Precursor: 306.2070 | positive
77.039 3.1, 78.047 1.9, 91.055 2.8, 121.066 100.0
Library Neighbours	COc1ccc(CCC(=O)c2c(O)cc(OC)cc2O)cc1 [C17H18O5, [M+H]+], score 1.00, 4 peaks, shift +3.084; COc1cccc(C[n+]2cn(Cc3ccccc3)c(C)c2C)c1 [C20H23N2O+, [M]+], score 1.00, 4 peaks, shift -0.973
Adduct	[M+H]+
Candidate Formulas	C18H27NO3 (+2.1 ppm), C11H24FN7O2 (+7.1 ppm), C15H31NO3S (-9.0 ppm); 10 CHNOPSFCl formulas within 10 ppm
Formula	C18H27NO3
Precursor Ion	C18H28NO3+
Fragments	121.066 C8H9O+; 77.039 C6H5+
Diagnostic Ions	121.066 = methoxybenzyl; 91.055 = benzyl/tropylium; 77.039 = phenyl
Smiles	CCOC1CC(O)C12CCN(Cc1ccc(OC)cc1)CC2
Instrument	Bruker timsTOF Pro 2
Collision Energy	40 eV
Ccs	175.0
